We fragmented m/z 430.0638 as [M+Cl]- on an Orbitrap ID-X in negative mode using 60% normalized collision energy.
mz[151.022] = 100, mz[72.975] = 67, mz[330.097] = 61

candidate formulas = C20H17N3O4S (+1.1 ppm), C14H20Cl2F5N3 (-2.6 ppm), C18H22NO5PS (-3.1 ppm); 87 CHNOPSFCl formulas within 5 ppm
formula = C20H17N3O4S
rdbe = 14
class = Diazanaphthalenes / Benzodiazines
smiles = c1cc(CC2SC(=O)NC2=O)ccc1OCc1nc2ccccc2c(=O)n1C
name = Balaglitazone
